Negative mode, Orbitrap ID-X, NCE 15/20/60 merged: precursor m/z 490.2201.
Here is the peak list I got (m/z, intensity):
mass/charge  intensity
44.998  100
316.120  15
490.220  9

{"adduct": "[M+HCOO]-", "formula": "C24H27N7O2", "fragments": "316.120 C18H14N5O-", "groups": "amide; benzene ring; piperidine; pyrazole", "smiles": "Cc1ccc(C)c(-c2cc3c4nnc(CCC(=O)N5CCC(C(N)=O)CC5)n4ccn3n2)c1"}
